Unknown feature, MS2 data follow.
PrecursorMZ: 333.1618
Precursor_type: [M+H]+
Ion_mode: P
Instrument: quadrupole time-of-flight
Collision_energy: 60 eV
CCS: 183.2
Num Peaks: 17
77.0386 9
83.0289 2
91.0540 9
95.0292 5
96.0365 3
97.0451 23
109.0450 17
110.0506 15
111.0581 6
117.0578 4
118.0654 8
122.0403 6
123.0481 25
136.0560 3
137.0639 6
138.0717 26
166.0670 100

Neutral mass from [M+H]+: 333.1618 - 1.0073 = 332.1545 Da.
Mass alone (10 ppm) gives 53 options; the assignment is C18H21FN2O3, error +2.7 ppm, RDBE 9.
Fragment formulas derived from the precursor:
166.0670 C9H9FNO+, loss of C9H13NO2
138.0717 C8H9FN+, loss of C10H13NO3
123.0481 C7H6FN+, loss of C11H16NO3
109.0450 C7H6F+, loss of C11H16N2O3; fluorobenzyl
97.0451 C6H6F+, loss of C12H16N2O3
91.0540 C7H7+, loss of C11H15FN2O3; benzyl/tropylium
77.0386 C6H5+, loss of C12H17FN2O3; phenyl
Fragment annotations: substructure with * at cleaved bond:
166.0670 *C(=O)c1ccc(N(C)C)cc1F
138.0717 *c1ccc(N(C)C)cc1F
97.0451 *c1ccc(*)c(F)c1
Compound: CCOc1ccc(NC(=O)c2ccc(N(C)C)cc2F)cc1CO; Formula: C18H21FN2O3
